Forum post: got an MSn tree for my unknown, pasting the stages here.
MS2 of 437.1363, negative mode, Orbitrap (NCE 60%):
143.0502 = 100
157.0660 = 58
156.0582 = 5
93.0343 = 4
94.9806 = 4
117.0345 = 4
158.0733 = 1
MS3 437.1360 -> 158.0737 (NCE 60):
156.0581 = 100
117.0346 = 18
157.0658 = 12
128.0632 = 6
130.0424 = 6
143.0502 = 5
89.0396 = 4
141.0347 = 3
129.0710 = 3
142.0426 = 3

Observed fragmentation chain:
C26H20F3O3- -(C15H10F3O2)-> C11H10O-
Give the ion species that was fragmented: [M-H]-. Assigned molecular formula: C26H21F3O3. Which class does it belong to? Benzene and substituted derivatives / Biphenyls and derivatives. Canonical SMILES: CC#CC(CC(=O)O)c1ccc(OCc2cccc(-c3ccc(C(F)(F)F)cc3)c2)cc1.
